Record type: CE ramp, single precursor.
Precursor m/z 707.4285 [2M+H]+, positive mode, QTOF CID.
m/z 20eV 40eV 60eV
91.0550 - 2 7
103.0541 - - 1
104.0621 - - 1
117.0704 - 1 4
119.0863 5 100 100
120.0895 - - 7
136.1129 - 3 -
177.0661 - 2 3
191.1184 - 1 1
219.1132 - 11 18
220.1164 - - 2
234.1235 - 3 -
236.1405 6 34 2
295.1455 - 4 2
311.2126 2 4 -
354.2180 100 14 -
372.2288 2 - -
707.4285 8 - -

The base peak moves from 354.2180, C21H28N3O2+, at the lowest energy to 119.0863, C9H11+, at the highest.
Fragments: 354.2180 C21H28N3O2+; 236.1405 C12H18N3O2+; 219.1132 C12H15N2O2+; 119.0863 C9H11+
Formula: C21H27N3O2
Smiles: CCCNC(=O)c1cccc(CNC(=O)NCc2ccc(CC)cc2)c1
Name: 3-[({[(4-ethylphenyl)methyl]carbamoyl}amino)methyl]-N-propylbenzamide
